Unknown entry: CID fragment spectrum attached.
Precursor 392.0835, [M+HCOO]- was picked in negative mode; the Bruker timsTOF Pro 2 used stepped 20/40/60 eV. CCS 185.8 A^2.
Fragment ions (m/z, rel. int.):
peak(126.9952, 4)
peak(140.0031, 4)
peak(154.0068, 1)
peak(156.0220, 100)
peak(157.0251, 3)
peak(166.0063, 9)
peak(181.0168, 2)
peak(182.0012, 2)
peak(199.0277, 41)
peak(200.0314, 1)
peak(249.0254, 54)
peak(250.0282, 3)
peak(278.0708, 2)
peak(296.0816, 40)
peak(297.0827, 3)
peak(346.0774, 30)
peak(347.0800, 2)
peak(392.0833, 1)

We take [M+HCOO]-, so the intact neutral weighs 392.0835 - 44.9982 = 347.0853 Da.
Of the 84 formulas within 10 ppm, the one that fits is C14H16ClF2N3O3 (+1.4 ppm, RDBE 7).
Sub-formulas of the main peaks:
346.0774 C14H15ClF2N3O3-, loss of formic acid from the adduct (CH2O2)
249.0254 C9H8ClF2N2O2-, loss of C6H9NO3
199.0277 C8H8ClN2O2-, loss of C7H9F2NO3
166.0063 C8H5ClNO-, loss of C7H12F2N2O4
156.0220 C7H7ClNO-, loss of C8H10F2N2O4
Each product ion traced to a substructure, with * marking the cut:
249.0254 *NC(=O)NCc1cc(Cl)ccc1OC(F)F
199.0277 *NC(=O)NCc1cc(Cl)ccc1O*
166.0063 *C(=O)NCc1cc(Cl)ccc1*
156.0220 *NCc1cc(Cl)ccc1O*
Note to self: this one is CN1CC(NC(=O)NCc2cc(Cl)ccc2OC(F)F)CC1=O, C14H16ClF2N3O3.
